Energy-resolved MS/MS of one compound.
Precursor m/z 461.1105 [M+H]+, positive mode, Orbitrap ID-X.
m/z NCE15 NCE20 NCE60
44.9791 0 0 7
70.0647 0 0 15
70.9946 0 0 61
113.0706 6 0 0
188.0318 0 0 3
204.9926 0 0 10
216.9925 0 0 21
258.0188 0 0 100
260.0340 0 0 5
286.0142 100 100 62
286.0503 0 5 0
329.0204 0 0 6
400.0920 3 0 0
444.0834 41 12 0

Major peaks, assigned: 444.0834 C18H17F3N3O5S+, 286.0142 C12H7F3NO2S+, 70.0647 C4H8N+
Molecular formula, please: C18H19F3N4O5S
Write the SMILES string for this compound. OC(=O)C(CCCNC(N)=O)NC(=O)c1sc(-c2ccc(OC(F)(F)F)cc2)nc1C
